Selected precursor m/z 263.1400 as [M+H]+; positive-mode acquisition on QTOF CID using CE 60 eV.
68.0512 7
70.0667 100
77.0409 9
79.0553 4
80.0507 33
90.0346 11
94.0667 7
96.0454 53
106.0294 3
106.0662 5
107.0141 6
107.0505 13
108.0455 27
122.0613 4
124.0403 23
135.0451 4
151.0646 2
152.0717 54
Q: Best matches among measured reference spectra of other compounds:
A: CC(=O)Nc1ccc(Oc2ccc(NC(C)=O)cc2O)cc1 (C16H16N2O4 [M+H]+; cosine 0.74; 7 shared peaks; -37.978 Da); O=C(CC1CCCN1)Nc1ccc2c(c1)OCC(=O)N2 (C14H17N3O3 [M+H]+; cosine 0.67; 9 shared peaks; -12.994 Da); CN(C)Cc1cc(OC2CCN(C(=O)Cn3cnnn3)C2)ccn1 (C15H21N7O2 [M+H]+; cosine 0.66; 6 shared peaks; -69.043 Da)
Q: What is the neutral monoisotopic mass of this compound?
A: 262.1317
Q: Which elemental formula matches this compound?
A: C14H18N2O3
Q: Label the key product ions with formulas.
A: 152.0717 C8H10NO2+, 108.0455 C6H6NO+, 96.0454 C5H6NO+, 80.0507 C5H6N+, 70.0667 C4H8N+
Q: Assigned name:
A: N-(2,3-dihydro-1,4-benzodioxin-5-yl)-2-(pyrrolidin-2-yl)acetamide
Q: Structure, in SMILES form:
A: O=C(CC1CCCN1)Nc1cccc2c1OCCO2
